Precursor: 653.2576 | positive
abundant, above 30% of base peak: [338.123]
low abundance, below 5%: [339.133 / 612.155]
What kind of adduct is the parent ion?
[2M+Na]+
Neutral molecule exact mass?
315.1331
Which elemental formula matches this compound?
C15H17N5O3
Ion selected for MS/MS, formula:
C30H34N10NaO6+
Assign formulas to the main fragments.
338.123 C15H17N5NaO3+
Structure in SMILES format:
CC(NC(=O)NCc1cc[nH]n1)c1ccc2c(c1)NC(=O)CO2
Which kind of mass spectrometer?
Bruker timsTOF Pro 2
Collision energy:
20/40/60 eV combined
Collision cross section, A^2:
224.0
